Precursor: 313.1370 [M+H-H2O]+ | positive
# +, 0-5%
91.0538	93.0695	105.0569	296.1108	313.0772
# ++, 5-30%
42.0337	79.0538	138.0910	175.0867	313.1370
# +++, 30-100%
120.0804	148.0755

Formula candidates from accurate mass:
C18H22N2O2S (+0.3 ppm), C16H24FO4P (+2.0 ppm), C13H17F3N6O (-4.0 ppm), C15H20F6O (-4.7 ppm); 30 CHNOPSFCl formulas within 5 ppm
What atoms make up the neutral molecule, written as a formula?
C18H22N2O2S
Inferred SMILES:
CN(C)c1cccc(C(=O)NCC2(O)CCCc3sccc32)c1
Instrument:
Orbitrap ID-X
Collision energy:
stepped or merged NCE 20/30/60
